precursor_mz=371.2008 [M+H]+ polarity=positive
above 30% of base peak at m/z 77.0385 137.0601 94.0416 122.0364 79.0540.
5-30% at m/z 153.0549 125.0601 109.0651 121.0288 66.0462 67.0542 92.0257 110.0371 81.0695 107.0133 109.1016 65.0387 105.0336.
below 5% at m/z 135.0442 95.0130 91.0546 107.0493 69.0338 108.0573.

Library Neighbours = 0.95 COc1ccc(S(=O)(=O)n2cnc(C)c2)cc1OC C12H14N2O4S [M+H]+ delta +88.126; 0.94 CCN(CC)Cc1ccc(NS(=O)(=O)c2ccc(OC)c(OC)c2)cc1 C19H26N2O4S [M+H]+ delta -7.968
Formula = C18H30N2O4S
Precursor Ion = C18H31N2O4S+
Fragments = 137.0601 C8H9O2+, 94.0416 C6H6O+, 77.0385 C6H5+
Diagnostic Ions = 77.0385 = phenyl
Smiles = COc1ccc(S(=O)(=O)NCC2(N(C)C)CCCC(C)C2)cc1OC
Instrument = Bruker timsTOF Pro 2
Collision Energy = 60 eV
Ccs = 192.8
